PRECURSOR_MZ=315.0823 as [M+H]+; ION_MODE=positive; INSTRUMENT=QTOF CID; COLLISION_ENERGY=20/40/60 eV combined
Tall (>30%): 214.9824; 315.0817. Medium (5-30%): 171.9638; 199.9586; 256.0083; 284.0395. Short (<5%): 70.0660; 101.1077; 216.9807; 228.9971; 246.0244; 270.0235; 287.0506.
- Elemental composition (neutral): C12H19BrN4O
- Key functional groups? amide; secondary amine; pyrrolidine; pyrazole; aryl bromide
- Compound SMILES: CC(C)c1n[nH]c(C(=O)N(C)C2CCNC2)c1Br
